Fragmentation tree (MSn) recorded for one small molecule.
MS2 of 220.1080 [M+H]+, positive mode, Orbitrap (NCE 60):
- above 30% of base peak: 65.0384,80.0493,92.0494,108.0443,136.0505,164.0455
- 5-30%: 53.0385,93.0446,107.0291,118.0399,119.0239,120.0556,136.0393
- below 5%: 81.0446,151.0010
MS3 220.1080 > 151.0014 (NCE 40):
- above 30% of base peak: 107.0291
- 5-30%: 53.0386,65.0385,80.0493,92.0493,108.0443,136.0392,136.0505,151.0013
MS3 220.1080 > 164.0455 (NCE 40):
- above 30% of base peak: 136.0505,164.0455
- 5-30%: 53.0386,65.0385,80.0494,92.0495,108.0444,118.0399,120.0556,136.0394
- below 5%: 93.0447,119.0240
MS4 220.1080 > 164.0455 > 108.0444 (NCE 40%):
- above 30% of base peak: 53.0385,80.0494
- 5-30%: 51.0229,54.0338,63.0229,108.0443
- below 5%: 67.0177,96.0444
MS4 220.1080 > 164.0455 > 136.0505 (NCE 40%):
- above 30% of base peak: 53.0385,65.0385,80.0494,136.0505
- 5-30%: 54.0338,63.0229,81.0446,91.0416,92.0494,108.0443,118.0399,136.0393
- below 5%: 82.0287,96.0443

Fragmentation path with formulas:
C11H14N3O2+ -(C4H8)-> C7H6N3O2+ -(CN2O)-> C6H6NO+
C11H14N3O2+ -(C4H8)-> C7H6N3O2+ -(CO)-> C6H6N3O+
formula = C11H13N3O2
smiles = CCC(C)n1ncc2cc(C(=O)O)cnc21
name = 1-(butan-2-yl)-1H-pyrazolo[3,4-b]pyridine-5-carboxylic acid
